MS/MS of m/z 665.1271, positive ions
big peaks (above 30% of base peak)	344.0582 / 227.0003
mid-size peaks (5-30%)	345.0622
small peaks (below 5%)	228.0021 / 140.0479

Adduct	[2M+Na]+
Neutral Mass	321.0684
Formula	C16H11N5OS
Smiles	Cc1ccccc1-c1nnc(Sc2ccc3nccnc3n2)o1
Instrument	Bruker timsTOF Pro 2
Collision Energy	40 eV
Ccs	236.3
